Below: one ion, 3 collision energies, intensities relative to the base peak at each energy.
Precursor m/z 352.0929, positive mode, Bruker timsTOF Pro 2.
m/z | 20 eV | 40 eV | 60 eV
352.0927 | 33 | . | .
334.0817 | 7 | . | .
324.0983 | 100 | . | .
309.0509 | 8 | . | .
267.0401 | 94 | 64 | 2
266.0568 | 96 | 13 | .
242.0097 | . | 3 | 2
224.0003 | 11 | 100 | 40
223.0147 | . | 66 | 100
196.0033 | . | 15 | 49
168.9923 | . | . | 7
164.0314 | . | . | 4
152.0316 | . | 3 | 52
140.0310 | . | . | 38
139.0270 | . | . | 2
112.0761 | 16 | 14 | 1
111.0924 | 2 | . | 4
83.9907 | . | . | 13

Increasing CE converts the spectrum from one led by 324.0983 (C15H16F2N3OS+) to one led by 223.0147 (C10H5F2N2S+).
{"adduct": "[M+H]+", "fragments": "324.0983 C15H16F2N3OS+; 267.0401 C12H9F2N2OS+; 266.0568 C12H10F2N3S+; 223.0147 C10H5F2N2S+; 196.0033 C9H4F2NS+; 112.0761 C6H10NO+; 83.9907 C3H2NS+", "formula": "C16H15F2N3O2S", "smiles": "CC1(C)C(=O)NCCN1C(=O)c1csc(-c2ccc(F)c(F)c2)n1"}
